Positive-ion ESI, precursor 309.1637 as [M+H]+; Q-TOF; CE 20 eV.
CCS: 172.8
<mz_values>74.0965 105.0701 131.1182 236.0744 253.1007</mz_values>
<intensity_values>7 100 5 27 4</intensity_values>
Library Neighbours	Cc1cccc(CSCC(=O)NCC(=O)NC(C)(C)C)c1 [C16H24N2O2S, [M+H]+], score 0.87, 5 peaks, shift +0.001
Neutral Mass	308.1558
Formula	C16H24N2O2S
Fragments	253.1007 C12H17N2O2S+; 236.0744 C12H14NO2S+; 131.1182 C6H15N2O+; 105.0701 C8H9+; 74.0965 C4H12N+
Rdbe	6
Smiles	c1cc(C)ccc1CSCC(=O)NCC(=O)NC(C)(C)C
